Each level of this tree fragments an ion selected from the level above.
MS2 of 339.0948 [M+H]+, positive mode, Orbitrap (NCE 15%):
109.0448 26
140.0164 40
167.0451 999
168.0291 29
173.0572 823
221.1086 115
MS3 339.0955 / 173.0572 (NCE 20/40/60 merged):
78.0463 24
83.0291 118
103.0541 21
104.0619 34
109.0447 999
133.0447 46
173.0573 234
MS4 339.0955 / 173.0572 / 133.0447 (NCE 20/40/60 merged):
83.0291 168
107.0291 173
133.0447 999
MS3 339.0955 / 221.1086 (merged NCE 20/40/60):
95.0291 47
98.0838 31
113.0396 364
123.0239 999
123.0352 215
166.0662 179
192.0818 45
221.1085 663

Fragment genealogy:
C16H14F3N2O3+, minus C7H6N2O3 gives C9H8F3+, minus F2H2 gives C9H6F+
- Elemental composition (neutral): C16H13F3N2O3
- Resolved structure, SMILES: O=C(O)c1ccc(C(=O)NC(CC(F)(F)F)c2ccccc2)nc1
